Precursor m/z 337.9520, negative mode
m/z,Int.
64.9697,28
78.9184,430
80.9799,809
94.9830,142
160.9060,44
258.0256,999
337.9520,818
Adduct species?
[M-H]-
Best-fit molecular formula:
C10H14BrNO3S2
What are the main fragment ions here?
258.0256 C10H12NO3S2-; 80.9799 C4HS-; 78.9184 Br-
Report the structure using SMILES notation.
O=S(=O)(NCC1CCOCC1)c1ccc(Br)s1
Which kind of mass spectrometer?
Orbitrap ID-X
Which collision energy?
stepped or merged NCE 20/30/60
